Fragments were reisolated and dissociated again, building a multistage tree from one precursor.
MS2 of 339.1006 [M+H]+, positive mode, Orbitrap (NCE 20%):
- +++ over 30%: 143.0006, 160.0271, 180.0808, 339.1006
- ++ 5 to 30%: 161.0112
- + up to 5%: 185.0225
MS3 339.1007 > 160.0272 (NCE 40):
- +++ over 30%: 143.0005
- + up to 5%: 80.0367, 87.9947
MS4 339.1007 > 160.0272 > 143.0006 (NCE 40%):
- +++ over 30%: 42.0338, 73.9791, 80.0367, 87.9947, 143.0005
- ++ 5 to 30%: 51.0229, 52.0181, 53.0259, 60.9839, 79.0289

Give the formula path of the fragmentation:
C18H16ClN4O+ -(C13H9N)-> C5H7ClN3O+ -(H3N)-> C5H4ClN2O+
Q: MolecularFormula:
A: C18H15ClN4O
Q: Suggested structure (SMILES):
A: C(=NNC(=O)c1nn(C)cc1Cl)c1ccc2c3c(cccc13)CC2
